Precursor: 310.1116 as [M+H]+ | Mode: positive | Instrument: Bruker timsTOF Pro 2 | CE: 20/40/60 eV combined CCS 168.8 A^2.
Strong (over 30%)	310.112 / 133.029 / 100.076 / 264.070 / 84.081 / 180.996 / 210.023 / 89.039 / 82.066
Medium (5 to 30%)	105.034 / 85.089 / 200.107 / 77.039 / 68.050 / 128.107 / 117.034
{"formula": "C15H19NO4S", "smiles": "C1CN(S(=O)(=O)c2cc3ccccc3o2)CCC1OCC"}
